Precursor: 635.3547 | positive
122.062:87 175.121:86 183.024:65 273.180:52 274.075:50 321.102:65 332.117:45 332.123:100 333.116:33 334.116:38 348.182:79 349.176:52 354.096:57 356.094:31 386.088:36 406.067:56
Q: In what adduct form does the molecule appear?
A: [2M+H]+
Q: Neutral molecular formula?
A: C17H23N3O3
Q: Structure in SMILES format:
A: O=C1CCC(NC(=O)c2[nH]ccc2C2CC2)C(C2CCCO2)N1
Q: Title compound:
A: 3-cyclopropyl-N-[(2S,3S)-6-oxo-2-(oxolan-2-yl)piperidin-3-yl]-1H-pyrrole-2-carboxamide
Q: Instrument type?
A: Bruker timsTOF Pro 2
Q: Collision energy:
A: 20/40/60 eV combined
Q: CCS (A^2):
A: 238.5
